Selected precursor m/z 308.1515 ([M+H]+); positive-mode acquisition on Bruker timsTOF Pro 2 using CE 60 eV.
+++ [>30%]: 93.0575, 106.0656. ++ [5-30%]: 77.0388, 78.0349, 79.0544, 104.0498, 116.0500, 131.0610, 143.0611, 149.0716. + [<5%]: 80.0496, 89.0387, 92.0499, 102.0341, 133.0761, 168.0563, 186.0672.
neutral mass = 307.1433
precursor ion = C17H18N5O+
fragments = 149.0716 C8H9N2O+, 143.0611 C9H7N2+, 131.0610 C8H7N2+, 106.0656 C7H8N+, 104.0498 C7H6N+, 93.0575 C6H7N+, 78.0349 C5H4N+, 77.0388 C6H5+
diagnostic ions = 77.0388 = phenyl
formula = C17H17N5O
rdbe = 12
groups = urea; benzene ring; pyridine; pyrazole
smiles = O=C(NCCc1cccnc1)Nc1cnn(-c2ccccc2)c1
